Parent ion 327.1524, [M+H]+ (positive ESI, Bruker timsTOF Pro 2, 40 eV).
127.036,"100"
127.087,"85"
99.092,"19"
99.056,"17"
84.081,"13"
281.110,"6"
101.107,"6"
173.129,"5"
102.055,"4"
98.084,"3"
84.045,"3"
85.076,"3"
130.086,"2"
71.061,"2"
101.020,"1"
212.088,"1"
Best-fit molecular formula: C16H20F2N2O3. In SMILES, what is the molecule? CCOC(=O)N1CCCN(C(=O)Cc2cccc(F)c2F)CC1. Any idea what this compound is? ethyl 4-[2-(2,3-difluorophenyl)acetyl]-1,4-diazepane-1-carboxylate.
